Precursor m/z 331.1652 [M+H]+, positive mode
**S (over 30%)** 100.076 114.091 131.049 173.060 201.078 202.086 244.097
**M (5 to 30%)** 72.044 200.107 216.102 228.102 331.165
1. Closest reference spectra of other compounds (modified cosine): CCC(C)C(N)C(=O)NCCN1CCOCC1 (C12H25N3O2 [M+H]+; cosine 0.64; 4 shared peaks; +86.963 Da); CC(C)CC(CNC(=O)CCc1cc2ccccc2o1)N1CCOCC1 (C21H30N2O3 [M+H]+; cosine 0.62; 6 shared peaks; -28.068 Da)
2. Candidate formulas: C18H22N2O4 (-0.1 ppm), C10H26N4O6S (+1.9 ppm), C11H28ClN4O3P (-2.5 ppm), C11H19F5N6 (-3.7 ppm), C13H22F4N2O3 (+3.8 ppm); 23 CHNOPSFCl formulas within 5 ppm
3. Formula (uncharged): C18H22N2O4
4. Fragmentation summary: 244.097 C14H14NO3+, 173.060 C11H9O2+, 114.091 C6H12NO+
5. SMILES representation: CC(=O)C1=C(O)C(=O)N(CCN2CCOCC2)C1c1ccccc1
6. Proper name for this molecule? 4-Acetyl-3-hydroxy-1-(2-morpholin-4-yl-ethyl)-5-phenyl-1,5-dihydro-pyrrol-2-one
7. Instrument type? Orbitrap ID-X
8. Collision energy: NCE 45%
